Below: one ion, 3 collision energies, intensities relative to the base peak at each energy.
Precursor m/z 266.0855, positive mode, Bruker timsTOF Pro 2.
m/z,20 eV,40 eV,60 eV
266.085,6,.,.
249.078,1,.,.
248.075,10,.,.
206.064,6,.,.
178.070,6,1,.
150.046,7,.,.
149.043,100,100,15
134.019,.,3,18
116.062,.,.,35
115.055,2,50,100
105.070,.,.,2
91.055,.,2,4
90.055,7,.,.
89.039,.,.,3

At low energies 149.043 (C9H9S+) dominates the spectrum; 115.055 (C9H7+) does so at high energies.
Which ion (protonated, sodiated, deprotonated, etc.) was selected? [M+H]+. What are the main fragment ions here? 248.075 C13H14NO2S+; 149.043 C9H9S+; 134.019 C8H6S+; 116.062 C9H8+; 115.055 C9H7+. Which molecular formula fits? C13H15NO3S. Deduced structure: C1CSC(C(=O)NCCC(=O)O)c2ccccc21. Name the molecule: 3-[(3,4-dihydro-1H-2-benzothiopyran-1-yl)formamido]propanoic acid.
